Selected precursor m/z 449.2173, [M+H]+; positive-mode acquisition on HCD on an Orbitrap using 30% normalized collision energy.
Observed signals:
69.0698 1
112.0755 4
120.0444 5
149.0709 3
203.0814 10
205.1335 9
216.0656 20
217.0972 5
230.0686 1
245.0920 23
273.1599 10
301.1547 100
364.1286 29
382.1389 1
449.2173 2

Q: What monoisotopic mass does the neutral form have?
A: 448.2111
Q: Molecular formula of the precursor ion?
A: C25H29N4O4+
Q: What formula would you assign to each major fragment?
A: 364.1286 C20H18N3O4+; 273.1599 C16H21N2O2+; 245.0920 C13H13N2O3+; 216.0656 C12H10NO3+; 203.0814 C11H11N2O2+
Q: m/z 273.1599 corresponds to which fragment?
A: C16H21N2O2+
Q: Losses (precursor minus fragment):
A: C5H11N (piperidine) to 364.1286
Q: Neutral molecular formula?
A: C25H28N4O4
Q: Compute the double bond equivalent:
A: 14
Q: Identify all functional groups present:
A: amide, methoxy, benzene ring, piperidine
Q: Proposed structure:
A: COc1ccccc1-c1noc(CCCC(=O)Nc2ccc(C(=O)N3CCCCC3)cc2)n1
